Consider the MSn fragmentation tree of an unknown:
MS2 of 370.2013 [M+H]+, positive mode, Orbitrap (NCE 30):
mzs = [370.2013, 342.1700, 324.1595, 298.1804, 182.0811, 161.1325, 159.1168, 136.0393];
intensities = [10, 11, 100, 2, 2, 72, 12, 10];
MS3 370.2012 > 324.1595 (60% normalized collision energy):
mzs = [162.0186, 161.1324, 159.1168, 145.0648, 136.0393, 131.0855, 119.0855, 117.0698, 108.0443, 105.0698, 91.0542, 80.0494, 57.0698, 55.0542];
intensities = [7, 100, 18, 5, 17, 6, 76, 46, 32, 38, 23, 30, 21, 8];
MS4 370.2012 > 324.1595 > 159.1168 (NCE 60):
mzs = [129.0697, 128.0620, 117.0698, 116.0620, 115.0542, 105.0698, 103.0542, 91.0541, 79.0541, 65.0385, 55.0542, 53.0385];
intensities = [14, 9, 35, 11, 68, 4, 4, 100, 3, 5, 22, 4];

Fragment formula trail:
C22H28NO4+ -(C2H6O)-> C20H22NO3+ -(C8H7NO3)-> C12H15+
Q: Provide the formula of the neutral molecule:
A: C22H27NO4
Q: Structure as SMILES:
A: CCOC(=O)c1cc(NC(=O)C(C)c2ccc(CC(C)C)cc2)ccc1O
